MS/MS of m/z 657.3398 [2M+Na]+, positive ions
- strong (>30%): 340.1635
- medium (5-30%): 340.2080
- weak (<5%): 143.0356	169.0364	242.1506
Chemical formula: C17H23N3O3. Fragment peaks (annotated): 340.1635 C17H23N3NaO3+. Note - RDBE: 8. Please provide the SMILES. CN(C)C(=O)C1(NC(=O)c2ccc(C(N)=O)cc2)CCCCC1. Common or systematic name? N1-[1-(dimethylcarbamoyl)cyclohexyl]benzene-1,4-dicarboxamide. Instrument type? Bruker timsTOF Pro 2. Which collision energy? stepped 20/40/60 eV. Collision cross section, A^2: 257.4.
